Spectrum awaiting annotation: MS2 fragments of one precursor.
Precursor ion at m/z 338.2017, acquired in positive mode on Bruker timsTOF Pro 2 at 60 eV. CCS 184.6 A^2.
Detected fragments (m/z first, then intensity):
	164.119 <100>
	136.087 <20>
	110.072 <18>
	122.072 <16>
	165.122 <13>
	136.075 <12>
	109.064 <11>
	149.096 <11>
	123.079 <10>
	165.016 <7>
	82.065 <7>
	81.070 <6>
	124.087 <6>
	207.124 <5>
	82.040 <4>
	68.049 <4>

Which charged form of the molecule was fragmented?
[M+H]+
Assigned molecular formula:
C16H27N5OS
Deduced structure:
CC1CN(C(=O)NC(c2nnc3n2CCC3)C(C)C)CC(C)S1
